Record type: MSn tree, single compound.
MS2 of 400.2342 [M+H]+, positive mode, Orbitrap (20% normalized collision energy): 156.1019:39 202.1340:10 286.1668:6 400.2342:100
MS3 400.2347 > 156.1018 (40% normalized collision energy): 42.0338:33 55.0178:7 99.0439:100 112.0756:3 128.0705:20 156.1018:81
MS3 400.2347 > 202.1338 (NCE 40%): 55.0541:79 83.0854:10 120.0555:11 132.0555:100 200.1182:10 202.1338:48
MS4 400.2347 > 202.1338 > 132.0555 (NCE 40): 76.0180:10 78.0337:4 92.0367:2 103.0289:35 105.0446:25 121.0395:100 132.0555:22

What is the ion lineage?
C21H30N5O3+ -(C13H16N4O)-> C8H14NO2+
{"formula": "C21H29N5O3", "class": "Organoheterocyclic compounds / Azaspirodecane derivatives", "smiles": "CC1CCCN(c2ccc(-c3noc(CN4CCC5(CC4)OCCO5)n3)cn2)C1"}
